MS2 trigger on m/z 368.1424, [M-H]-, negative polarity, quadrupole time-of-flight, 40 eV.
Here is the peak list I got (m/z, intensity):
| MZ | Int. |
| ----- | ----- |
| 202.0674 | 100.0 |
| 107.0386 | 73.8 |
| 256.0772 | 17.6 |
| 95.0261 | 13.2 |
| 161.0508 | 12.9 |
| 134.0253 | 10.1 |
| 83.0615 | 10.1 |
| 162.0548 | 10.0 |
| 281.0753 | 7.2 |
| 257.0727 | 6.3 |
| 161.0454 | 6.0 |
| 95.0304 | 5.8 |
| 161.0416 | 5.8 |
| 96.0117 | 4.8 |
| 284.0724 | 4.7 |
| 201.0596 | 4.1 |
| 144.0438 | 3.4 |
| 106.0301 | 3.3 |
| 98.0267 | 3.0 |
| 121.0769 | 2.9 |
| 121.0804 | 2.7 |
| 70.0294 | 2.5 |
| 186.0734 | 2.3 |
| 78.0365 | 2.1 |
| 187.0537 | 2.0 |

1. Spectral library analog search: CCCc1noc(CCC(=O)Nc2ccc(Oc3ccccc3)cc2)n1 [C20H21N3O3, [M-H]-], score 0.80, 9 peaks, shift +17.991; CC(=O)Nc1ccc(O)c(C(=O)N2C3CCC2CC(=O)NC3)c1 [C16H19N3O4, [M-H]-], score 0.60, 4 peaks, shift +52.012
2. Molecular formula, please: C20H20FN3O3
3. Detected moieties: amide, benzene ring, aryl fluoride
4. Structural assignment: CC(C)c1noc(CCC(=O)Nc2ccc(Oc3cccc(F)c3)cc2)n1
